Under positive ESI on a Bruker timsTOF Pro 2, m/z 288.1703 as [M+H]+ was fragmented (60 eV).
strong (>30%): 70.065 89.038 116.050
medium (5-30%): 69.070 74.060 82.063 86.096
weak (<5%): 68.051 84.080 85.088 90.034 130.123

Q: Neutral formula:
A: C16H21N3O2
Q: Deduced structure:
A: CCC1(C)CN(C(=O)NCc2ccc(C#N)cc2)CCO1
Q: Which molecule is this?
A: N-[(4-cyanophenyl)methyl]-2-ethyl-2-methylmorpholine-4-carboxamide
